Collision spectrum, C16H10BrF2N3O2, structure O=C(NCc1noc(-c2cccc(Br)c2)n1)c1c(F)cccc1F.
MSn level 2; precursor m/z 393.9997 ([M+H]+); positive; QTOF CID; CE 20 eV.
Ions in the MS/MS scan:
- > 30 %: 141.015 [C7H3F2O+] 394.000 [C16H11BrF2N3O2+]
- 5–30 %: 182.945 375.989 [C16H9BrF2N3O+] 194.053 [C9H6F2N3+]
- ≤ 5 %: 170.042 [C8H6F2NO+] 236.966 [C9H6BrN2O+] 235.983
